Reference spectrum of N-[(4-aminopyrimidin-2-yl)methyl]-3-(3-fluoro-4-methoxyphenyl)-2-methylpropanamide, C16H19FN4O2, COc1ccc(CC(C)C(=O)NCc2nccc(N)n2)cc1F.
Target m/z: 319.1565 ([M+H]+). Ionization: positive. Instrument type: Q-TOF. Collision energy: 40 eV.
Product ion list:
+++, > 30 %: [139.0559 125.0828]
++, 5–30 %: [167.0875 96.0563 109.0642 108.0565]
+, ≤ 5 %: [81.0454]
